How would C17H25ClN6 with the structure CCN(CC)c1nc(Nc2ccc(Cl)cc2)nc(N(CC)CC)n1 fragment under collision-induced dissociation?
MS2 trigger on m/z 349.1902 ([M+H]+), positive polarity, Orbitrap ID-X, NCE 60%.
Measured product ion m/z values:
strong (>30%): 71.0602 99.0915 124.0868 178.0167 206.0480 223.0747 293.1279 [C13H18ClN6+] 321.1591 [C15H22ClN6+]
medium (5-30%): 43.0290 68.0242 72.0806 [C4H10N+] 74.0963 [C4H12N+] 96.0555 153.0213 251.1060 349.1900 [C17H26ClN6+]
